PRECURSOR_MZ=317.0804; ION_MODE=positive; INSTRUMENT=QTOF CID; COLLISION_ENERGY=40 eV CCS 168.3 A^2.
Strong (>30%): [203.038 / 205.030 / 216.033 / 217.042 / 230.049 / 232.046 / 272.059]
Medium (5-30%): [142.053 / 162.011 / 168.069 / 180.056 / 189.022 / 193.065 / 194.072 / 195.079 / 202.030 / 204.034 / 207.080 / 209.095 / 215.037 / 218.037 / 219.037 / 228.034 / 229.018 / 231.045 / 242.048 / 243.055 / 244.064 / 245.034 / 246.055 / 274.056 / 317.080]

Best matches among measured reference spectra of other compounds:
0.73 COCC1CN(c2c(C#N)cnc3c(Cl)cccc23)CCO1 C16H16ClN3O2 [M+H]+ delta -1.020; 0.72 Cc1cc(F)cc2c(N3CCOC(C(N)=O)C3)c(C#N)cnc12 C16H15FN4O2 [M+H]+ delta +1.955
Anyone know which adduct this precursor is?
[M+H]+
Determine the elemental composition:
C15H13ClN4O2
Detected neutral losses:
CH3NO (formamide (or NH3 + CO)) to 272.059
Please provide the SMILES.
N#Cc1cnc2ccc(Cl)cc2c1N1CCOC(C(N)=O)C1
